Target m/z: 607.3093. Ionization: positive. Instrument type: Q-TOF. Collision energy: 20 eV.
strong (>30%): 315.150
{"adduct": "[2M+Na]+", "formula": "C13H22F2N2O3"}
